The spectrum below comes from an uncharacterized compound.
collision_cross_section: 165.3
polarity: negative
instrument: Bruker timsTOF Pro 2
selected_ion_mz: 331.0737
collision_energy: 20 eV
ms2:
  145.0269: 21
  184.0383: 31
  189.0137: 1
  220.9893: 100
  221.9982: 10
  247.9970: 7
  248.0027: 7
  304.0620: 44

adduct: [M-H]-
formula: C14H15F3N2O2S
groups: nitrile, sulfonamide, benzene ring, trifluoromethyl
smiles: CN(C1(C#N)CCC1)S(=O)(=O)Cc1ccccc1C(F)(F)F
